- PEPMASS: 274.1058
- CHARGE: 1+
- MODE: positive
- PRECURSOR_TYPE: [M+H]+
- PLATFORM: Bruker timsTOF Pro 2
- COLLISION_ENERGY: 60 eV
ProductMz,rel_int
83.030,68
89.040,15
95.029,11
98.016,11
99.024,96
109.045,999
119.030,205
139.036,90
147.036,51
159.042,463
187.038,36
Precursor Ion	C13H15F3NO2+
Fragments	187.038 C9H6F3O+, 159.042 C8H6F3+, 119.030 C8H4F+
Formula	C13H14F3NO2
Rdbe	6
Groups	amide, alcohol, benzene ring, trifluoromethyl
Smiles	Cc1ccc(C(=O)NC2CC(O)C2)cc1C(F)(F)F
Name	4-methyl-N-[(1s,3s)-3-hydroxycyclobutyl]-3-(trifluoromethyl)benzamide
